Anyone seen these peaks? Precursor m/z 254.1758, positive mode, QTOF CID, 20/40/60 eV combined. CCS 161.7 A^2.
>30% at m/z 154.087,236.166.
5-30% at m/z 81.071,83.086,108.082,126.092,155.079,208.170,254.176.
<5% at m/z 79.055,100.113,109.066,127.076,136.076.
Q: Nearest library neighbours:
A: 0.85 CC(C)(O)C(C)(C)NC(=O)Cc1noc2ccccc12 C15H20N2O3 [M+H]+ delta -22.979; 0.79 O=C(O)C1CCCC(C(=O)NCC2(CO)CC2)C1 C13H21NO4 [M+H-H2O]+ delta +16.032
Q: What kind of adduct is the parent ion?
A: [M+H]+
Q: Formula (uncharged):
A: C14H23NO3
Q: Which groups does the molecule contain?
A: carboxylic acid, amide
Q: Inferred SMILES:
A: O=C(O)C1CCCC(C(=O)NC2CCCCC2)C1
